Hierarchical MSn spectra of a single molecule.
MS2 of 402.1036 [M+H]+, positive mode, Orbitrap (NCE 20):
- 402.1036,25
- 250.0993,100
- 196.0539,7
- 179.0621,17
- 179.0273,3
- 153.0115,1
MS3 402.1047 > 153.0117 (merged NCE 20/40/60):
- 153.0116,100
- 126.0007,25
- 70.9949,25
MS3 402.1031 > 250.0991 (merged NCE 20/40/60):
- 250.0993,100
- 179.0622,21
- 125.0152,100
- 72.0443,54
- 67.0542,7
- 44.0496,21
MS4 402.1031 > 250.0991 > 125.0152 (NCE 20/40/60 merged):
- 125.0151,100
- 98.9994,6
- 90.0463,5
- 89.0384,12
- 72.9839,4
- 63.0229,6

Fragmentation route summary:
C20H21ClN3O2S+ -(C14H16ClNO)-> C6H5N2OS+
C20H21ClN3O2S+ -(C6H4N2OS)-> C14H17ClNO+ -(C7H11NO)-> C7H6Cl+
{"formula": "C20H20ClN3O2S", "smiles": "O=C(NCCn1cnc2ccsc2c1=O)C1(c2ccc(Cl)cc2)CCCC1"}
